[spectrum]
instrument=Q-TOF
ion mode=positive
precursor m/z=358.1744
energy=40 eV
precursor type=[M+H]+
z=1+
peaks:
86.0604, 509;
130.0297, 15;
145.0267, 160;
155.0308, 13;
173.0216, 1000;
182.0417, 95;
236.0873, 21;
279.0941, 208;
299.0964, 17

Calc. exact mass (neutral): 357.1664. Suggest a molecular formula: C17H22F3N3O2. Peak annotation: 279.0941 C14H13F2N2O2+, 182.0417 C9H6F2NO+, 173.0216 C8H4F3O+, 145.0267 C7H4F3+, 86.0604 C4H8NO+. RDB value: 7. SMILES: CCN(C)C(=O)NC1CCN(C(=O)c2ccccc2C(F)(F)F)CC1. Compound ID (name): 3-ethyl-3-methyl-1-{1-[2-(trifluoromethyl)benzoyl]piperidin-4-yl}urea.
